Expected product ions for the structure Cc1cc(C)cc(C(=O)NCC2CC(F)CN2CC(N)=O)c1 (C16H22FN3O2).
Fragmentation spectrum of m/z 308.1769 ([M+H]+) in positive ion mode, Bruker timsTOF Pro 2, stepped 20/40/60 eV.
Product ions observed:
+++ [over 30%]:
105.0710,133.0658,263.1559 [C15H20FN2O+],308.1775 [C16H23FN3O2+]
++ [5 to 30%]:
77.0399,79.0555,94.0661,103.0551,114.0723 [C6H9FN+],159.0937 [C7H12FN2O+]
+ [up to 5%]:
139.0874,158.1093 [C7H13FN3+],234.1291 [C14H17FNO+],243.1499,288.1715 [C16H22N3O2+]
